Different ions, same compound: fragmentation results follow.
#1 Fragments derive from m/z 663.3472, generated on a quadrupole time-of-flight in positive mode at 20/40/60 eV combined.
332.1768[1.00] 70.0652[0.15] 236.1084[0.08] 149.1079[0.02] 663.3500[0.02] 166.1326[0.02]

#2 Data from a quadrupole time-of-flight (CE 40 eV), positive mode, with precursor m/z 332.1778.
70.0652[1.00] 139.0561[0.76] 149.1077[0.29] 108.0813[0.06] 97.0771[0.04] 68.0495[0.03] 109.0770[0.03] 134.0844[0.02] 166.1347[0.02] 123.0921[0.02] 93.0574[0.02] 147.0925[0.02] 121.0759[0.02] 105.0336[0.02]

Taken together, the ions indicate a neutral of 331.1700 from 663.3472 as [2M+H]+, 331.1705 from 332.1778 as [M+H]+.
{"formula": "C18H22FN3O2", "fragments": "from the [M+H]+ precursor, 149.1077 C9H13N2+; 139.0561 C8H8FO+; 108.0813 C7H10N+; 97.0771 C5H9N2+; 70.0652 C4H8N+", "smiles": "C1CCC(c2c(C)n[nH]c2C)N1C(=O)Cc1ccc(OC)c(F)c1"}
